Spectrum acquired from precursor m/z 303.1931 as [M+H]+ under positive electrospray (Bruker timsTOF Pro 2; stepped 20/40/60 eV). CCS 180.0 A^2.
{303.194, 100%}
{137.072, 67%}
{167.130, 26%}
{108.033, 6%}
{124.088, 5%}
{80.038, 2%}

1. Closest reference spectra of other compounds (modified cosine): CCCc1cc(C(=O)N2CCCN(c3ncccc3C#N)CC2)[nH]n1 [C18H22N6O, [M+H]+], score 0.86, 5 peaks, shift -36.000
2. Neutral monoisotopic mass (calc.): 302.1855
3. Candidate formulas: C15H22N6O (+1.0 ppm), C12H23FN6O2 (-2.7 ppm), C20H24F2 (+4.0 ppm), C14H27ClN4O (-5.0 ppm), C19H26O3 (-7.8 ppm); 16 CHNOPSFCl formulas within 10 ppm
4. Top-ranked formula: C15H22N6O
5. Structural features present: amide; pyrazole
6. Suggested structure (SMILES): CCCc1cc(C(=O)N2CCn3c(nnc3C(C)C)C2)[nH]n1
7. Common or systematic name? 5-[3-(propan-2-yl)-5H,6H,7H,8H-[1,2,4]triazolo[4,3-a]pyrazine-7-carbonyl]-3-propyl-1H-pyrazole
